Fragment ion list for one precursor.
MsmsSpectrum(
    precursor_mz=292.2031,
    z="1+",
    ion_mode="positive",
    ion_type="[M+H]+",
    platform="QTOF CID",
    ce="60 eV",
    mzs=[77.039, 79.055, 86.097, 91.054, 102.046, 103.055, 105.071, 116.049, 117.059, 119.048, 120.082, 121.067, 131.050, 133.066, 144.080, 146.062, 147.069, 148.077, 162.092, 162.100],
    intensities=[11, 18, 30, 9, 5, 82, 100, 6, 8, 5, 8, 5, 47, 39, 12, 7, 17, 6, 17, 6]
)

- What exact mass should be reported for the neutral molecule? 291.1947
- What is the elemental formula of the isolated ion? C16H26N3O2+
- Assign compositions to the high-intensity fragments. 133.066 C9H9O+, 131.050 C9H7O+, 105.071 C8H9+, 103.055 C8H7+, 86.097 C5H12N+
- m/z 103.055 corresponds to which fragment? C8H7+
- Neutral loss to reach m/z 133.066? C7H17N3O
- Which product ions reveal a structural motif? 91.054 = benzyl/tropylium; 77.039 = phenyl
- Elemental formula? C16H25N3O2
- RDBE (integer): 6
- Which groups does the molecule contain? amide; tertiary amine; benzene ring
- Canonical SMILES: CNC(=O)c1cccc(CCNC(=O)CN(C)C(C)C)c1
